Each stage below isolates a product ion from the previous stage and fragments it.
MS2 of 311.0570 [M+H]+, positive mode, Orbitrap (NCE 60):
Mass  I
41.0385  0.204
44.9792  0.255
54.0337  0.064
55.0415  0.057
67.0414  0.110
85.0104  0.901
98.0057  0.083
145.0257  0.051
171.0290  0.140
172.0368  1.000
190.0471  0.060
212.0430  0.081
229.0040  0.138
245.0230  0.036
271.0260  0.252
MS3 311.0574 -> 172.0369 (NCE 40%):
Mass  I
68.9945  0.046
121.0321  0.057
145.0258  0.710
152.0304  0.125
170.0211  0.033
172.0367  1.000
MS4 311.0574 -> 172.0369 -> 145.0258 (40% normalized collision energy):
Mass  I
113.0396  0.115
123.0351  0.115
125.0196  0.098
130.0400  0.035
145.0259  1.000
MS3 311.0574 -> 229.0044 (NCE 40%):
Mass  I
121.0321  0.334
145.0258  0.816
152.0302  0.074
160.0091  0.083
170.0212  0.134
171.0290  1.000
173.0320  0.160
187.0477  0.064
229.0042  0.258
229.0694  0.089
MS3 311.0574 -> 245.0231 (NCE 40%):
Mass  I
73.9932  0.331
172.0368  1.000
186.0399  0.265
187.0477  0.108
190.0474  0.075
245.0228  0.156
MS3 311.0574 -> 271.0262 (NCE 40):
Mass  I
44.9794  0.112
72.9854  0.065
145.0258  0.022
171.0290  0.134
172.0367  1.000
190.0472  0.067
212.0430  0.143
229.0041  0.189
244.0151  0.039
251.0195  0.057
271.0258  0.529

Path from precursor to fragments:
C13H10F3N4S+ -(C3H4)-> C10H6F3N4S+
formula: C13H9F3N4S
smiles: FC(F)(F)c1cccc(-c2nnc3sc(C4CC4)nn23)c1
name: 6-cyclopropyl-3-[3-(trifluoromethyl)phenyl][1,2,4]triazolo[3,4-b][1,3,4]thiadiazole
